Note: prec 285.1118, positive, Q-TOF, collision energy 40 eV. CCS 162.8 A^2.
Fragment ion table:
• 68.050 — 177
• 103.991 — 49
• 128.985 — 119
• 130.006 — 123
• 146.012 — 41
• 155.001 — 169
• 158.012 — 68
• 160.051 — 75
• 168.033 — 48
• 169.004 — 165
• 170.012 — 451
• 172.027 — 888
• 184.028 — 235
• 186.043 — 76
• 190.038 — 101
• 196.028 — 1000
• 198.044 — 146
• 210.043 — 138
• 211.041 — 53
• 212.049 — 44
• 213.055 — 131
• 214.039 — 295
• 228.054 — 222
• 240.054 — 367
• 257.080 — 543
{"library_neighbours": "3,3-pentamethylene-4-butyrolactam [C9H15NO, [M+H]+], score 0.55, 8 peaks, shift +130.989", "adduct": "[M+H]+", "neutral_mass": "284.1040", "candidate_formulas": "C12H17ClN4O2 (+1.8 ppm), C18H12N4 (-5.9 ppm), C15H15F3O2 (+7.4 ppm); 35 CHNOPSFCl formulas within 10 ppm", "formula": "C12H17ClN4O2", "smiles": "CCOc1nc(N2CCOC3CNCC32)ncc1Cl"}
